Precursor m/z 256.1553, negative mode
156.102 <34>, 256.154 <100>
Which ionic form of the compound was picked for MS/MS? [M-H]-. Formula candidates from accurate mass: C13H23NO4 (-0.5 ppm), C14H24FNS (+4.8 ppm). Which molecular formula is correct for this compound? C13H23NO4. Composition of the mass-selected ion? C13H22NO4-. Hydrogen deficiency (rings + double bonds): 3. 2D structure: CC(C)(C)OC(=O)N1CCCC(CCC(=O)O)C1. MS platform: Orbitrap ID-X. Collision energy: NCE 20.
